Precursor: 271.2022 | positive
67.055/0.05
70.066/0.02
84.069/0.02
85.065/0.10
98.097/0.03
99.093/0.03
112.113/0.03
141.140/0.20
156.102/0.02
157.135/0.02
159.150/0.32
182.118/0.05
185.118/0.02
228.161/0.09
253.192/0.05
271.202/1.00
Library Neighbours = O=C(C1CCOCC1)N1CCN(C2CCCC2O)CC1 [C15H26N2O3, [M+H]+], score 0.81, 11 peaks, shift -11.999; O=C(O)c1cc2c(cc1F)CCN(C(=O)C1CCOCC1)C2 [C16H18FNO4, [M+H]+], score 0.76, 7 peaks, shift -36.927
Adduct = [M+H]+
Neutral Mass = 270.1943
Candidate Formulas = C14H26N2O3 (+2.1 ppm), C7H23FN8O2 (+7.9 ppm), C14H26F4 (-7.9 ppm); 4 CHNOPSFCl formulas within 10 ppm
Formula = C14H26N2O3
Rdbe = 3
Smiles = CCC(O)CN1CCN(C(=O)C2CCOCC2)CC1
Name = 1-[4-(oxane-4-carbonyl)piperazin-1-yl]butan-2-ol
Instrument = Bruker timsTOF Pro 2
Collision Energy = stepped 20/40/60 eV
Ccs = 171.5
